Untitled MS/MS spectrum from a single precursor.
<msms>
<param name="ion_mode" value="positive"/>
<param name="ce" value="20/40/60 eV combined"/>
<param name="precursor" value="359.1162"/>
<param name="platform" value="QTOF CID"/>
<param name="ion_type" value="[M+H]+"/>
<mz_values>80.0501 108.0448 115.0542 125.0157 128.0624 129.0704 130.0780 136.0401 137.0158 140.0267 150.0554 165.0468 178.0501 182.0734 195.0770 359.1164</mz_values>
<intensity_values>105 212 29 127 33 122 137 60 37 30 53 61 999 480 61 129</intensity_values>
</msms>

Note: [M+H]+ assumed; M = 359.1162 - 1.0073 = 358.1089 Da.
Of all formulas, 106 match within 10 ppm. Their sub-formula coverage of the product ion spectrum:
C14H16F2N4O5 +0.1 ppm, 100%
C19H19ClN2O3 +1.4 ppm, 100%
C18H19N2O4P +1.9 ppm, 100%
Both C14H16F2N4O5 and C19H19ClN2O3 rationalize the MS/MS pattern to the same extent, and the correct formula is C19H19ClN2O3 (+1.4 ppm, RDBE 11).
Key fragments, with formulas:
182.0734 C10H13ClN+, loss of C9H7NO3
178.0501 C9H8NO3+, loss of C10H12ClN
130.0780 C10H10+, loss of C9H10ClN2O3
129.0704 C10H9+, loss of C9H11ClN2O3
125.0157 C7H6Cl+, loss of C12H14N2O3; chlorobenzyl
108.0448 C6H6NO+, loss of C13H14ClNO2
80.0501 C5H6N+, loss of C14H14ClNO3
The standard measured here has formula C19H19ClN2O3 and structure CC(=O)Nc1ccc(O)c(C(=O)NCC2(c3cccc(Cl)c3)CC2)c1.
